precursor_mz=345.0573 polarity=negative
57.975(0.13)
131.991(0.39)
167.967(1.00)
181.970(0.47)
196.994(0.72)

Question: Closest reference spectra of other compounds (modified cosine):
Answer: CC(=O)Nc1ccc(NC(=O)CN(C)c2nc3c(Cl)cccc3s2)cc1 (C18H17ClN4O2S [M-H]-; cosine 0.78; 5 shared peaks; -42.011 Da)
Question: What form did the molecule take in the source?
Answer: [M-H]-
Question: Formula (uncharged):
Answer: C16H15ClN4OS
Question: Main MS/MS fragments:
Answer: 181.970 C7H3ClN2S-; 167.967 C7H3ClNS-; 131.991 C7H2NS-
Question: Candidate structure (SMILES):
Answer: CN(CC(=O)NCc1ccncc1)c1nc2c(Cl)cccc2s1
Question: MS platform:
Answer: Orbitrap ID-X
Question: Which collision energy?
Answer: NCE 60%
